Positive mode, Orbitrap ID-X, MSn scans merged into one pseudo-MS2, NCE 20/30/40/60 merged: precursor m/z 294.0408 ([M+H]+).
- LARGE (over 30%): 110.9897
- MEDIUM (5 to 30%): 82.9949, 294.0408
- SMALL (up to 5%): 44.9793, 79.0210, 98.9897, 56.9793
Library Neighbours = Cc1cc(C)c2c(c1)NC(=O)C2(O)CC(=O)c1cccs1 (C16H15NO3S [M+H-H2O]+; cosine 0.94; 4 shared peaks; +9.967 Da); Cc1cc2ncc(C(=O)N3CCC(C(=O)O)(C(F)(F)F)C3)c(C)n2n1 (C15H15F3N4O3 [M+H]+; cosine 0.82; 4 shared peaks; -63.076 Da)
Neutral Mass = 293.0333
Formula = C11H10F3NO3S
Fragments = 110.9897 C5H3OS+; 82.9949 C4H3S+
Smiles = O=C(c1cccs1)N1CCC(C(=O)O)(C(F)(F)F)C1
